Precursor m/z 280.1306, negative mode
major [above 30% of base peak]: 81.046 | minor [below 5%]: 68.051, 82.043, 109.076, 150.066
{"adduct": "[M-H]-", "formula": "C13H19N3O4", "fragments": "109.076 C6H9N2-, 81.046 C4H5N2-, 68.051 C4H6N-", "smiles": "CCn1nc(C)cc1C(=O)N1CCOCC1CC(=O)O", "instrument": "Bruker timsTOF Pro 2", "collision_energy": "40 eV", "ccs": "169.4"}
